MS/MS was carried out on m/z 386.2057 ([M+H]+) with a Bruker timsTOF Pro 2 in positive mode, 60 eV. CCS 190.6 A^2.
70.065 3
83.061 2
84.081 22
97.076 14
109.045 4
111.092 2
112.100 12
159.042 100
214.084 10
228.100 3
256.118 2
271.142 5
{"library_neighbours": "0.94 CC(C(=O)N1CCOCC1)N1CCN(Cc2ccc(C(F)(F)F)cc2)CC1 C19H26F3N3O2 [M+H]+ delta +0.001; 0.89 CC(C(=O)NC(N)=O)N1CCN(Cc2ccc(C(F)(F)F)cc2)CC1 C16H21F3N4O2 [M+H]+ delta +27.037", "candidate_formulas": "C19H26F3N3O2 (+1.8 ppm), C16H27N5O6 (+5.9 ppm), C14H24F5N7 (-7.6 ppm), C18H32N3O2PS (+8.1 ppm), C17H34ClFNO3P (+9.2 ppm); 62 CHNOPSFCl formulas within 10 ppm", "formula": "C19H26F3N3O2", "smiles": "C1CN(Cc2cccc(C(F)(F)F)c2)CCN1C(C)C(=O)N1CCOCC1"}
